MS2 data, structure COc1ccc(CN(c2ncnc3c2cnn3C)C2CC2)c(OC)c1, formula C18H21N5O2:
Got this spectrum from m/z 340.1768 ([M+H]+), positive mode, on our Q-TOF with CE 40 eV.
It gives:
strong (>30%): 121.066 151.076
medium (5-30%): 91.055
weak (<5%): 77.040 202.110
